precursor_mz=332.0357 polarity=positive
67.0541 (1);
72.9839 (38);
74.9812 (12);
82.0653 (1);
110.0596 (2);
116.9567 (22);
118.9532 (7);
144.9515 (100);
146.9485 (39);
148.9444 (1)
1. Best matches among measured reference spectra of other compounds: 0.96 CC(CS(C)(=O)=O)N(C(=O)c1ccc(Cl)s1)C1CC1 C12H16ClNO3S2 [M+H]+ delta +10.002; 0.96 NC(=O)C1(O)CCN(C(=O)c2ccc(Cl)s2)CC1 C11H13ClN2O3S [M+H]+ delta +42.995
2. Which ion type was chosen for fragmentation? [M+H]+
3. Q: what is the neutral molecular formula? C13H14ClNO5S
4. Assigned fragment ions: 144.9515 C5H2ClOS+; 116.9567 C4H2ClS+
5. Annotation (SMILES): Clc1ccc(C(=O)NC(C(=O)OC)C2CC(C(=O)O)C2)s1
6. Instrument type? Bruker timsTOF Pro 2
7. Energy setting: 60 eV
8. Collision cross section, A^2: 169.2
